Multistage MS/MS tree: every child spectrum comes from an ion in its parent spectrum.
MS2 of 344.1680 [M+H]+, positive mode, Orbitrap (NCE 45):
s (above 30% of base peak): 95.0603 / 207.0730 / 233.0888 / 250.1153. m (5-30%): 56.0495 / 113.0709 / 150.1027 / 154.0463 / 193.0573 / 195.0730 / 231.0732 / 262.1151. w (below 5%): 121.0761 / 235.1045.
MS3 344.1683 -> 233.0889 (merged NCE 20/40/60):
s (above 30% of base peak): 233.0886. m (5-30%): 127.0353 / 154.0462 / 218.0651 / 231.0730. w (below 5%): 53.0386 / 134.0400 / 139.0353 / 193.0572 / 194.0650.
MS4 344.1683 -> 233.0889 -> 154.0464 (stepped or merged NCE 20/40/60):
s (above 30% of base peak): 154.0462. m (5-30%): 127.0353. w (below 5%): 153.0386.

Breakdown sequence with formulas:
C18H20F2N5+ -(C5H9N3)-> C13H11F2N2+
{"formula": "C18H19F2N5", "smiles": "Cc1cn[nH]c1CNC1CCc2nc(-c3ccc(F)cc3F)cn2C1"}
